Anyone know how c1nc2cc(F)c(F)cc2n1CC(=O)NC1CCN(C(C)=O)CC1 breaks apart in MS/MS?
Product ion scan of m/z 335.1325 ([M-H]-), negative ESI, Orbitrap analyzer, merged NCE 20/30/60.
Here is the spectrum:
ProductMz	intensity [%]	annotation
113.0203	23
125.0715	4	C6H9N2O-
128.0312	3
138.0155	6	C7H2F2N-
147.0357	3	C8H4FN2-
153.0264	11	C7H3F2N2-
166.0342	3	C8H4F2N2-
167.0420	100	C8H5F2N2-
293.1215	8	C14H15F2N4O-
335.1321	64	C16H17F2N4O2-
